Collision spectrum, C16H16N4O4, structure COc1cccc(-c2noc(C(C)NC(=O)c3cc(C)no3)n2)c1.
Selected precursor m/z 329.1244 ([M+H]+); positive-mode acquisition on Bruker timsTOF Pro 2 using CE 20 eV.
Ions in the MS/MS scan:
110.0238:11[C5H4NO2+] 149.0715:20[C8H9N2O+] 153.0663:100[C7H9N2O2+] 181.0609:2
CCS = 180.0
